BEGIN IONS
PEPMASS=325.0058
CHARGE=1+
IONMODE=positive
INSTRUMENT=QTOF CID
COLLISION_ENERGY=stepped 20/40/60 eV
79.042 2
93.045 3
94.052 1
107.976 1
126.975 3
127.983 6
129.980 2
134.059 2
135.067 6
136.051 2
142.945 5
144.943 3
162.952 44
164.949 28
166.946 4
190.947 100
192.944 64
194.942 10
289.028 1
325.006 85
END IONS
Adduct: [M+H]+
Fragments: 190.947 C7H2Cl2FO+, 162.952 C6H2Cl2F+, 135.067 C6H7N4+
Formula: C13H7Cl2FN4O
Rdbe: 11
Smiles: O=C(Nc1nnc2ccccn12)c1cc(F)c(Cl)cc1Cl
